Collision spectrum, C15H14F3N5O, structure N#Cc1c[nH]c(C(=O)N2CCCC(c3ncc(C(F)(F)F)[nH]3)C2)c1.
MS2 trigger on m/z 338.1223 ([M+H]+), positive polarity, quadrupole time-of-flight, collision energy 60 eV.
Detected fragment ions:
91.030 9
102.015 4 C4H2F2N+
119.025 19 C6H3N2O+
129.027 6
130.034 6
143.042 8
149.033 67 C5H4F3N2+
155.042 4
163.048 11 C6H6F3N2+
163.067 4 C9H8FN2+
168.050 11
171.073 77
175.048 3 C7H6F3N2+
181.058 3 C9H7F2N2+
183.073 7
187.048 5 C8H6F3N2+
188.056 3
189.064 4 C8H8F3N2+
191.080 100 C8H10F3N2+
203.080 6 C9H10F3N2+
CCS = 178.8
